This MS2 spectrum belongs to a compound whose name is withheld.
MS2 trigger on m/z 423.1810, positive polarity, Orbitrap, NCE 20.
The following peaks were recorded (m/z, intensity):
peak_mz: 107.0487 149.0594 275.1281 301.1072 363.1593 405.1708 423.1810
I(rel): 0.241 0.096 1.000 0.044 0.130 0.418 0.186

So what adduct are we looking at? [M+H]+
Formula: C25H26O6
Canonical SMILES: CC1Oc2c(c(O)c3c(c2C(CC(=O)O)c2ccccc2)OC(C)(C)C=C3)C(=O)C1C
Putative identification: 3-[(7S,8S)-5-hydroxy-2,2,7,8-tetramethyl-6-oxo-7,8-dihydropyrano[3,2-g]chromen-10-yl]-3-phenylpropanoic acid
